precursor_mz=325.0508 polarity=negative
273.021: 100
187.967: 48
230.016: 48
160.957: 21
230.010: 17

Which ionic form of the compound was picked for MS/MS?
[M-H]-
Give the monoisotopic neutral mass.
326.0589
Formulas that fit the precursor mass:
C8H9F3N6O5 (-1.8 ppm), C15H16Cl2N2O2 (-2.5 ppm), C9H18F3O5PS (+4.9 ppm); 101 CHNOPSFCl formulas within 10 ppm
Give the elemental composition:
C15H16Cl2N2O2
Notes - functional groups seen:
urea; benzene ring; aryl chloride; alkyne
Structure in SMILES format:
C#CCCNC(=O)NC1CCCOc2c1ccc(Cl)c2Cl
Instrument:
Bruker timsTOF Pro 2
Energy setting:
20/40/60 eV combined
CCS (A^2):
175.8
